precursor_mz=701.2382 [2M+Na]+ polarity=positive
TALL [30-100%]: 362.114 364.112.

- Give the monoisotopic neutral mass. 339.1237
- Formula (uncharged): C17H22ClNO4
- Instrument: Bruker timsTOF Pro 2
- Which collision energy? 20 eV
- CCS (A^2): 260.5
